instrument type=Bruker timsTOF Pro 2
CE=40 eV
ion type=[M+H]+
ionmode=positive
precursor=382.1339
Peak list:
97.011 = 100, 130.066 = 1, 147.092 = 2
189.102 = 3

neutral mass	381.1259
fragments	97.011 C5H5S+
formula	C19H19N5O2S
rdbe	13
groups	amide, benzene ring, thiophene
smiles	CC(=O)Nc1cccc2c1CCN(C(=O)c1cn(Cc3cccs3)nn1)C2
name	N-(2-{1-[(thiophen-2-yl)methyl]-1H-1,2,3-triazole-4-carbonyl}-1,2,3,4-tetrahydroisoquinolin-5-yl)acetamide
